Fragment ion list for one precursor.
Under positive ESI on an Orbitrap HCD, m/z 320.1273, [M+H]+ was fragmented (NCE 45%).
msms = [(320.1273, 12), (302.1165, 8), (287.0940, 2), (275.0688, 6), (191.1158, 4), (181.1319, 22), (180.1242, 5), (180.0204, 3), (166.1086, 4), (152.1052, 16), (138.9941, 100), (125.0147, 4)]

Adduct [M+H]+ -> M = 320.1273 - 1.0073 = 319.1200 Da
Mass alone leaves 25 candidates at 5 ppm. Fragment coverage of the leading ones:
C15H18ClN5O +0.1 ppm, 100%
C14H18N5O2P +0.7 ppm, 100%
C13H14FN7O2 +2.3 ppm, 99%
Both C15H18ClN5O and C14H18N5O2P annotate the same product ions, yet the formula is C15H18ClN5O (+0.1 ppm, RDBE 9).
Peak-by-peak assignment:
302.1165 C15H17ClN5+, loss of water (H2O)
275.0688 C13H12ClN4O+, loss of dimethylamine or ethylamine (C2H7N)
191.1158 C9H13N5+, loss of C6H6ClO
181.1319 C8H15N5+, loss of C7H4ClO
180.1242 C8H14N5+, loss of C7H5ClO
166.1086 C7H12N5+, loss of C8H7ClO
152.1052 C7H12N4+, loss of C8H7ClNO
138.9941 C7H4ClO+, loss of C8H15N5
125.0147 C7H6Cl+, loss of C8H13N5O; chlorobenzyl
Correct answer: CN(C)c1ncc(NC(=O)c2ccccc2Cl)c(N(C)C)n1 with formula C15H18ClN5O
